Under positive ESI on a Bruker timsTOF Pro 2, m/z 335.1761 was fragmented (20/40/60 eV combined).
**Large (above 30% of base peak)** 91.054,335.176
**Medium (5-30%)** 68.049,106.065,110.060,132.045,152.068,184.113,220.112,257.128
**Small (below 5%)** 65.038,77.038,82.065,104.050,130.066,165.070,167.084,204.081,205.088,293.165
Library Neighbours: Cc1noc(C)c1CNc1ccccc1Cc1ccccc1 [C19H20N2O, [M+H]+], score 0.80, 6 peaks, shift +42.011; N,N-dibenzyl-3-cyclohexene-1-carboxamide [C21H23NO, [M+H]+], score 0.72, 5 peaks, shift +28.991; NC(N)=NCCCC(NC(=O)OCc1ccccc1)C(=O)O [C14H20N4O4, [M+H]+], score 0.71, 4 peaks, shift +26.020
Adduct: [M+H]+
Formula: C21H22N2O2
Smiles: Cc1noc(C)c1CCC(=O)Nc1ccccc1Cc1ccccc1
